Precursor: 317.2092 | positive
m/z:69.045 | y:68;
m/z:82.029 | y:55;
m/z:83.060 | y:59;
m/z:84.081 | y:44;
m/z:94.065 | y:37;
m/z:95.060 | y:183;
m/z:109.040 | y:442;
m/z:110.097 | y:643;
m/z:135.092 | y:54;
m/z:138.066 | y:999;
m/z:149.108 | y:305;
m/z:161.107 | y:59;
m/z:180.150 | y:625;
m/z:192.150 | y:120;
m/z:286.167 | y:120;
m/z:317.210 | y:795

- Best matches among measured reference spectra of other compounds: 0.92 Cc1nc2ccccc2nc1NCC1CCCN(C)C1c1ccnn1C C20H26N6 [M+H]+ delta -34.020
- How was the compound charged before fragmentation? [M+H]+
- Which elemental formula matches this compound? C16H24N6O
- What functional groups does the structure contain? methoxy, tertiary amine, piperidine, pyrazole, pyrimidine
- Structure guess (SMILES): COc1ccnc(NCC2CCCN(C)C2c2ccnn2C)n1
- Which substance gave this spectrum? 4-methoxy-N-{[(2R,3S)-1-methyl-2-(1-methyl-1H-pyrazol-5-yl)piperidin-3-yl]methyl}pyrimidin-2-amine
- Which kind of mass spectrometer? Bruker timsTOF Pro 2
- Which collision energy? stepped 20/40/60 eV
- CCS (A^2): 172.5
